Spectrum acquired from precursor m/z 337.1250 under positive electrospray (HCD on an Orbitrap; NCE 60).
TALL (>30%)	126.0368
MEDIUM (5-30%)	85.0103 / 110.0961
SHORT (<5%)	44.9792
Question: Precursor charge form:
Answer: [M+H]+
Question: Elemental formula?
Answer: C16H21ClN4S
Question: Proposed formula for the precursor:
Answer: C16H22ClN4S+
Question: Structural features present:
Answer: tertiary amine; piperidine; pyrrolidine; pyrazole; thiazole; aryl chloride
Question: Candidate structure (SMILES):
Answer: Cc1nc(C)c(CN2C3CCC2CC(n2cc(Cl)cn2)C3)s1
